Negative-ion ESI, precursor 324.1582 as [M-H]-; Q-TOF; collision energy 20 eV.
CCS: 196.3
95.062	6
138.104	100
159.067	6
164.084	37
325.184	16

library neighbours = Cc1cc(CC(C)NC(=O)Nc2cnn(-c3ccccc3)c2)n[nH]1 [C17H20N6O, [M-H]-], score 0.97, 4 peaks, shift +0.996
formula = C16H19N7O
precursor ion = C16H18N7O-
fragments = 164.084 C8H10N3O-, 159.067 C8H7N4-, 138.104 C7H12N3-, 95.062 C5H7N2-
smiles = Cc1cc(CC(C)NC(=O)Nc2cnn(-c3ccccn3)c2)n[nH]1
